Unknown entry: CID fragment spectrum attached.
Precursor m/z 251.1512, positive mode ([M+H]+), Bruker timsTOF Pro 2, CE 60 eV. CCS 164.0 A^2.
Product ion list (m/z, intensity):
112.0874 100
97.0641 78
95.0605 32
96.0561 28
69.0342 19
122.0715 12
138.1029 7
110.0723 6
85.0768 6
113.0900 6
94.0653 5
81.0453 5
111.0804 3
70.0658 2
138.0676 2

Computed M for [M+H]+: 251.1512 - 1.0073 = 250.1439
8 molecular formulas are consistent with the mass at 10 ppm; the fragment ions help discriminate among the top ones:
C9H19FN4O3 -0.8 ppm, 70%
C10H23N2O3P -2.8 ppm, 85%
C12H18N4O2 +3.8 ppm, 98%
C9H22N4O2S -9.7 ppm, 67%
Record: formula C12H18N4O2; mass accuracy +3.8 ppm; RDBE 6; chosen by fragment support.
Product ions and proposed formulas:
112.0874 C5H10N3+, loss of C7H9NO2
97.0641 C6H9O+, loss of C6H10N4O
96.0561 C4H6N3+, loss of C8H13NO2
95.0605 C5H7N2+, loss of C7H12N2O2
69.0342 C4H5O+, loss of C8H14N4O
Here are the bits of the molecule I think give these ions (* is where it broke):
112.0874 *Nc1cc(C)n(C)n1
95.0605 *c1cc(C)n(C)n1
69.0342 *C(=O)CC(*)C
The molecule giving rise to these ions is C(=O)(Nc1cc(C)n(C)n1)C1CC(C)CC(=O)N1 (C12H18N4O2).
